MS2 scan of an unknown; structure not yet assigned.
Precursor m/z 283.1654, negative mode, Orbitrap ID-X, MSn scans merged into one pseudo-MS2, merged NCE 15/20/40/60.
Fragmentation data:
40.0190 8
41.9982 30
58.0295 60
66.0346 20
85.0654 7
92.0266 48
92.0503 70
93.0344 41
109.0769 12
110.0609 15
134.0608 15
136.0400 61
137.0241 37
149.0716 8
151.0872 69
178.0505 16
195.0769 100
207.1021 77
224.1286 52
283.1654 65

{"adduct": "[M-H]-", "fragments": "207.1021 C12H15O3-, 195.0769 C9H11N2O3-, 151.0872 C8H11N2O-, 136.0400 C7H6NO2-, 92.0503 C6H6N-", "diagnostic_ions": "41.9982 = cyanate", "formula": "C14H24N2O4", "rdbe": "4", "smiles": "CCC(CC)OC1C=C(C(=O)O)CC(N)C1NC(C)=O", "name": "Oseltamivir acid"}
